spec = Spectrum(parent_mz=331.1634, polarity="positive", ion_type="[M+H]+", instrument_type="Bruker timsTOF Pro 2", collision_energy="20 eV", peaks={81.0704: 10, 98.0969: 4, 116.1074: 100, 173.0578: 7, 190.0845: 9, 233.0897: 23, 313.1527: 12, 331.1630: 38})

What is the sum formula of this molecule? C16H21F3N2O2. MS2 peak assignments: 313.1527 C16H20F3N2O+, 233.0897 C10H12F3N2O+, 116.1074 C6H14NO+. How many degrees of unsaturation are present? 6. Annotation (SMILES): Cc1cc(C(F)(F)F)ccc1CNC(=O)NC1CCC(CO)C1.
